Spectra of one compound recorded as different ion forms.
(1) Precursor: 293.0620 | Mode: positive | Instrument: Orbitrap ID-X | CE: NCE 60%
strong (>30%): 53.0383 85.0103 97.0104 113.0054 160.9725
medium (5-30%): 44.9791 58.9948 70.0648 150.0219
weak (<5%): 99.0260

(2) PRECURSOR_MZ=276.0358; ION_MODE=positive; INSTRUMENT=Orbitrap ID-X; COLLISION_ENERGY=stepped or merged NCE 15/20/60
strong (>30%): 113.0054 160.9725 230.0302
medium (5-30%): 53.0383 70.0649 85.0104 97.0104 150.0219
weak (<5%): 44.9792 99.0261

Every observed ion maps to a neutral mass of 275.0282 from 293.0620 as [M+NH4]+; 275.0285 from 276.0358 as [M+H]+.
Formula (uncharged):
C10H13NO4S2
What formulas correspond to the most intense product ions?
from the [M+NH4]+ precursor, 160.9725 C5H5O2S2+; 97.0104 C5H5S+; 85.0103 C4H5S+; 70.0648 C4H8N+; 53.0383 C4H5+
What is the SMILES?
Cc1ccc(S(=O)(=O)N2CCCC2C(=O)O)s1
